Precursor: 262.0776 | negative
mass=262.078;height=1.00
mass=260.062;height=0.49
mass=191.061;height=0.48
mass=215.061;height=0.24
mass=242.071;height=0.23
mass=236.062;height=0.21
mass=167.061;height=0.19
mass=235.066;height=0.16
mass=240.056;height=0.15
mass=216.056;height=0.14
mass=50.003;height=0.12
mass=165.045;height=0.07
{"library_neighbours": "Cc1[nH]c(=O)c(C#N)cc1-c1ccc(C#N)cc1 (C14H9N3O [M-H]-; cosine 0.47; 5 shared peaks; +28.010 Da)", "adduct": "[M-H]-", "candidate_formulas": "C7H16ClF2N3O3 (+0.2 ppm), C6H16F2N3O4P (+0.9 ppm), C12H19Cl2NO (+1.9 ppm), C9H18N3O2PS (-3.3 ppm), C16H10FN3 (-3.8 ppm); 11 CHNOPSFCl formulas within 5 ppm", "formula": "C16H10FN3", "fragments": "242.071 C16H8N3-; 167.061 C11H7N2-; 165.045 C11H5N2-", "class": "Pyridoindoles", "smiles": "Fc1ccc(-c2ccc3c(c2)[nH]c2ccncc23)cn1", "instrument": "Orbitrap ID-X", "collision_energy": "75% (normalized)"}
